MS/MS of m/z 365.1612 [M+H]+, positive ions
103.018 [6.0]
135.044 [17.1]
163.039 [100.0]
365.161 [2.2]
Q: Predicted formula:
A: C20H20N4O3
Q: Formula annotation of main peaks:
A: 163.039 C9H7O3+; 135.044 C8H7O2+; 103.018 C7H3O+
Q: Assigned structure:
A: COC(=O)c1ccc(C(=O)N2CCC(c3nnc4ccccn34)CC2)cc1
Q: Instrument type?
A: Bruker timsTOF Pro 2
Q: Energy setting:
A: 40 eV
Q: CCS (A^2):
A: 195.5
